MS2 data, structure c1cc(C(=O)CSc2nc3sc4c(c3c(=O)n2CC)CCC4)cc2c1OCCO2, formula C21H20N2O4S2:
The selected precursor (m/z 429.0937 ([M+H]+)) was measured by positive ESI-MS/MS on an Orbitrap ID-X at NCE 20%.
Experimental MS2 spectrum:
[163.0379:2]
[219.0582:9] = C11H11N2OS+
[293.0411:17] = C13H13N2O2S2+
[429.0937:100] = C21H21N2O4S2+
